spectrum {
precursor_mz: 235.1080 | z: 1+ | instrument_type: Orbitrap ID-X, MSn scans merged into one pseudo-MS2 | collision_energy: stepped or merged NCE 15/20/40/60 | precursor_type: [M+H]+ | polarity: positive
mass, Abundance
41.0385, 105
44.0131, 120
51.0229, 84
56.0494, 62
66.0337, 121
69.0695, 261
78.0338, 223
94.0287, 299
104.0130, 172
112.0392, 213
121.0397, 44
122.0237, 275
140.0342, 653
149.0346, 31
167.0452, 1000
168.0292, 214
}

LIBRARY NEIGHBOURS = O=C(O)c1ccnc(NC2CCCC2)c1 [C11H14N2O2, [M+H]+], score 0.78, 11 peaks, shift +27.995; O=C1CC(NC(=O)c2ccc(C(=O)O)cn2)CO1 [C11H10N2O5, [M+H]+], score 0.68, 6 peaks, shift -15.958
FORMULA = C12H14N2O3
GROUPS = carboxylic acid; amide; pyridine
SMILES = CC1(NC(=O)c2cccc(C(=O)O)n2)CCC1
